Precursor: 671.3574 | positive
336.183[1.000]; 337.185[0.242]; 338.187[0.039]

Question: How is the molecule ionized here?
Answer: [2M+H]+
Question: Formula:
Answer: C19H21N5O
Question: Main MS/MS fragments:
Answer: 336.183 C19H22N5O+
Question: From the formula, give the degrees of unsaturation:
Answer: 12
Question: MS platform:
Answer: Bruker timsTOF Pro 2
Question: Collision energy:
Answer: 20 eV
Question: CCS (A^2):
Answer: 257.9
